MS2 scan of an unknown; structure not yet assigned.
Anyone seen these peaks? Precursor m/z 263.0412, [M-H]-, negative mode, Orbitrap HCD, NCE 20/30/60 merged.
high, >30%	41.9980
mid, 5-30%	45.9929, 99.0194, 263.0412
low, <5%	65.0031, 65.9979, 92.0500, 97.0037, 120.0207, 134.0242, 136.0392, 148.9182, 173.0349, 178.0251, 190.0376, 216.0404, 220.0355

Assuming [M-H]-, subtracting the adduct gives 263.0412 + 1.0073 = 264.0485 Da for the neutral.
We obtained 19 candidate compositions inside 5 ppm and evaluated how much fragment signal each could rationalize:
C5H8F4N4O4 +1.2 ppm, 93%
C8H10F2N4O2S -2.9 ppm, 97%
C9H11F2N2O3P +3.6 ppm, 92%
C10H8N4O5 -3.8 ppm, 99%
C9H14FN2O2PS -4.9 ppm, 97%
In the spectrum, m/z 173.0349 is attributed to C9H5N2O2- from C10H8N4O5, which C8H10F2N4O2S cannot reproduce.
With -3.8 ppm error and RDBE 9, C10H8N4O5 fits the fragments better than the alternatives.
Main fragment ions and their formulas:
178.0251 C7H4N3O3-, loss of C3H3NO2
99.0194 C3H3N2O2-, loss of C7H4N2O3
45.9929 NO2-, loss of C10H7N3O3
41.9980 CNO-, loss of C9H7N3O4; cyanate
Identified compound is Furagin; C10H8N4O5; O=C1CN(N=CC=Cc2ccc([N+](=O)[O-])o2)C(=O)N1
